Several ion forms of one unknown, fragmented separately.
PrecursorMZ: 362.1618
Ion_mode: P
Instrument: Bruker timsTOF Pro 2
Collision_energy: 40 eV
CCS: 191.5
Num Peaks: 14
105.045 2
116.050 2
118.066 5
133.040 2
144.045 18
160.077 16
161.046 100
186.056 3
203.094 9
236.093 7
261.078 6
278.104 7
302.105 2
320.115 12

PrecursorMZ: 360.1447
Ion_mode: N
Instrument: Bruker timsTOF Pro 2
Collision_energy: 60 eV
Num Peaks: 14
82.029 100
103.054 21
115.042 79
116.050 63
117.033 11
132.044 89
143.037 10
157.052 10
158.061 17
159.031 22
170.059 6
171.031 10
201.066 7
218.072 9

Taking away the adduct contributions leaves 361.1545 from 362.1618 as [M+H]+; 361.1520 from 360.1447 as [M-H]-.
Which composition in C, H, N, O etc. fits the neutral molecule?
C20H19N5O2
Which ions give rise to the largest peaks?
from the [M+H]+ precursor, 320.115 C17H14N5O2+; 203.094 C10H11N4O+; 161.046 C7H5N4O+; 160.077 C10H10NO+; 144.045 C9H6NO+
Structure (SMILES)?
Cc1onc(-c2ccccc2)c1C(=O)Nc1cnc2c(cnn2C(C)C)c1
